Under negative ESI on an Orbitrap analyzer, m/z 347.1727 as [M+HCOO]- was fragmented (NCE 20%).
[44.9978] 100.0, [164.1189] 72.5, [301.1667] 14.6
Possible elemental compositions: C8H24ClFN8O (-0.2 ppm), C16H22N4O2 (+0.7 ppm), C13H26ClF3N2 (+2.8 ppm); 9 CHNOPSFCl formulas within 5 ppm
From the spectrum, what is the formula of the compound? C16H22N4O2
Can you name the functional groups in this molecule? urea; piperidine; furan; pyrazole
Molecular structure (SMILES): Cc1cc(C2CCCN(C(=O)NCCc3ccco3)C2)n[nH]1
